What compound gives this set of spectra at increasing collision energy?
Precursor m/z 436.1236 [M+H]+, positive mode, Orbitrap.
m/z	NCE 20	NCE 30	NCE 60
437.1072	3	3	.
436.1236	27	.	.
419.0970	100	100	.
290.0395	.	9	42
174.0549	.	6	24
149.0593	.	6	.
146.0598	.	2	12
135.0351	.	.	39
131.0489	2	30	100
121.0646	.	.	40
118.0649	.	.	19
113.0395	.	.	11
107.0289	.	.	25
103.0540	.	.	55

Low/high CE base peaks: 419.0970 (C22H16FN4O2S+) / 131.0489 (C9H7O+).
Question: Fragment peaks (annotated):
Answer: 419.0970 C22H16FN4O2S+; 174.0549 C10H8NO2+; 146.0598 C9H8NO+; 131.0489 C9H7O+; 121.0646 C8H9O+; 118.0649 C8H8N+; 103.0540 C8H7+
Question: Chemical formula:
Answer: C22H18FN5O2S
Question: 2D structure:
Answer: NC(=O)c1cccc(CCNC(=O)c2nc(-c3cccs3)n(-c3cccc(F)c3)n2)c1
